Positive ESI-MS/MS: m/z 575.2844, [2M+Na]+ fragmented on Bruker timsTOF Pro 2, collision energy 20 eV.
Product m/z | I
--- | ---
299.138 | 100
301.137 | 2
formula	C15H20N2O3
